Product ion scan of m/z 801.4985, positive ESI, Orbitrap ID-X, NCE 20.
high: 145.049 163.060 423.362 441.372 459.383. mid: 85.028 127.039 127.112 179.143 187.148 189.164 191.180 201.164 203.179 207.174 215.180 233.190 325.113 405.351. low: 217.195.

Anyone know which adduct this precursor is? [M+H]+
Determine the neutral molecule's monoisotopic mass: 800.4922
Predicted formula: C42H72O14
Precursor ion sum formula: C42H73O14+
Determine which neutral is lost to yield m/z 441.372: C12H24O12
functional_groups: alcohol, glycoside, steroid-type tetracycle
Which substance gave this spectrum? Mogroside II-A
What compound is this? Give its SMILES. CC(CCC(OC1OC(CO)C(O)C(O)C1OC1OC(CO)C(O)C(O)C1O)C(C)(C)O)C1CCC2(C)C3CC=C4C(CCC(O)C4(C)C)C3(C)C(O)CC12C
